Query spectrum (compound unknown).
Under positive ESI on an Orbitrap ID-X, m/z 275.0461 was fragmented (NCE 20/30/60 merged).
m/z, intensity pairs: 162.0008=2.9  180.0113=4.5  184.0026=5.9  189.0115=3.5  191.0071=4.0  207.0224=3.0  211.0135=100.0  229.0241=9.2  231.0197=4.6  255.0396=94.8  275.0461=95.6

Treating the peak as [M+H]+ leaves a neutral of 275.0461 - 1.0073 = 274.0388 Da.
Got 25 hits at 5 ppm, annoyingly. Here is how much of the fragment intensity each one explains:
C11H9F3N2OS +0.2 ppm, 97%
C13H7FN2O4 -0.6 ppm, 92%
C10H11ClF4O2 +1.7 ppm, 90%
C7H8FN6O3P +3.2 ppm, 49%
The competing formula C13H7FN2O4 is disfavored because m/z 191.0071, explained by C11H9F3N2OS as C9H4FN2S+, is not a subformula ion of it.
Most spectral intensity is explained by C11H9F3N2OS; it sits at +0.2 ppm with RDBE 7.
Product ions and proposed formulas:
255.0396 C11H9F2N2OS+, loss of hydrogen fluoride (FH)
231.0197 C9H6F3N2S+, loss of C2H4O
211.0135 C9H5F2N2S+, loss of C2H5FO
191.0071 C9H4FN2S+, loss of C2H6F2O
184.0026 C8H4F2NS+, loss of C3H6FNO
Our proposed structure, OC1CN(c2nc3c(C(F)(F)F)cccc3s2)C1, matches the formula C11H9F3N2OS.
